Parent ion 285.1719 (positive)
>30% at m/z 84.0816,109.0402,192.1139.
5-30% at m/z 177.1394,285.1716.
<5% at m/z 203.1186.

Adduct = [M+H]+
Neutral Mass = 284.1637
Candidate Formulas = C16H20N4O (+3.2 ppm), C8H24N6O3S (+5.5 ppm), C11H26FN2O3P (-6.6 ppm), C15H24O5 (+7.9 ppm), C13H26F2O2S (+8.7 ppm); 16 CHNOPSFCl formulas within 10 ppm
Formula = C16H20N4O
Fragments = 203.1186 C12H15N2O+, 192.1139 C10H14N3O+, 177.1394 C11H17N2+, 109.0402 C5H5N2O+, 84.0816 C5H10N+
Diagnostic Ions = 84.0816 = tetrahydropyridinium (piperidine type)
Groups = amide, aniline nitrogen, benzene ring, piperidine, pyrazole
Name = 1-(5-methyl-1H-pyrazole-4-carbonyl)-N-phenylpiperidin-3-amine
Smiles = Cc1[nH]ncc1C(=O)N1CCCC(Nc2ccccc2)C1
Instrument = Bruker timsTOF Pro 2
Collision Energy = 20 eV
Ccs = 168.2
